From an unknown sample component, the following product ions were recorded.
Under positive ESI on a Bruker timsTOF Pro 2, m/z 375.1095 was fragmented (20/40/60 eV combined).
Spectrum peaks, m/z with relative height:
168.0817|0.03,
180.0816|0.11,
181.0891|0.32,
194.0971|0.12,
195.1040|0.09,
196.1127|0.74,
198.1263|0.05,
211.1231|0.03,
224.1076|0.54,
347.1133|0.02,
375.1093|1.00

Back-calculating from [M+H]+, 375.1095 - 1.0073 yields a neutral mass of 374.1022 Da.
My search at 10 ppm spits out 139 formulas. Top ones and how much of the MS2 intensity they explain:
C15H17F3N4O2S -0.6 ppm, 100%
C17H15FN4O5 -1.1 ppm, 100%
C12H15F5N4O4 +2.3 ppm, 100%
C18H19N2O5P -2.5 ppm, 100%
C18H16F2N4OS +2.5 ppm, 100%
C18H16F2N4OS and C17H15FN4O5 tie on the fragments. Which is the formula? C18H16F2N4OS (+2.5 ppm, RDBE 12).
Top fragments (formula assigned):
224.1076 C15H14NO+, loss of C3H3F2N3S
198.1263 C14H16N+, loss of C4HF2N3OS
Portions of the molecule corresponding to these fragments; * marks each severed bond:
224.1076 *C(=O)c1c2c(nc3ccc(C)cc13)CCCC2
198.1263 *c1c2c(nc3ccc(C)cc13)CCCC2
Final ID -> Cc1ccc2nc3c(c(C(=O)Nc4nnc(C(F)F)s4)c2c1)CCCC3 | C18H16F2N4OS
